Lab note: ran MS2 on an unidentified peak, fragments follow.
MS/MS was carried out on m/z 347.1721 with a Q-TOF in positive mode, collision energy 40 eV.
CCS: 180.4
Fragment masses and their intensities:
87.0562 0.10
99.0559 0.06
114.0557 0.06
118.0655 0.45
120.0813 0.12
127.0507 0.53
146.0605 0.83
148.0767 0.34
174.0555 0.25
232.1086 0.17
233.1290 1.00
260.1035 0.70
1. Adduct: [M+H]+
2. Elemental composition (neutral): C17H22N4O4
3. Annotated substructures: amide; aniline nitrogen; urea; benzene ring; morpholine
4. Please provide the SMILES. Cc1ccc(C(=O)N2CCOCC2)cc1NCC(=O)N1CCNC1=O
